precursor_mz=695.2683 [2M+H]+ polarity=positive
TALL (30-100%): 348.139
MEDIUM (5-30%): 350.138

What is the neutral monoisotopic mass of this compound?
347.1304
What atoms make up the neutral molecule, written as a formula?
C17H21N3O3S
MS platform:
Bruker timsTOF Pro 2
Energy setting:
20 eV
Collision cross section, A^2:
244.3
